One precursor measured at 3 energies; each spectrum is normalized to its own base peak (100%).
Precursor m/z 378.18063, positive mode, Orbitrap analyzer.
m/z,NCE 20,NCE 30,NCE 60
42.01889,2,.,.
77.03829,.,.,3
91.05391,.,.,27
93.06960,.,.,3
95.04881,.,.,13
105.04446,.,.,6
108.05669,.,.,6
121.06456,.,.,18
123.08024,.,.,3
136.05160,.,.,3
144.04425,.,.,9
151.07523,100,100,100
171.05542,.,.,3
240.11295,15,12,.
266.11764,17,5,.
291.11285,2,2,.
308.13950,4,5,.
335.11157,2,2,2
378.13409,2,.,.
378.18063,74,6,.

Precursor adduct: [M+H]+
What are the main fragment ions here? 266.11764 C17H16NO2+; 240.11295 C14H14N3O+; 151.07523 C9H11O2+; 121.06456 C8H9O+; 95.04881 C6H7O+; 91.05391 C7H7+
Top-ranked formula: C22H23N3O3
Canonical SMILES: CCCc1nnc(-c2cc3ccccc3n2Cc2cc(OC)cc(OC)c2)o1
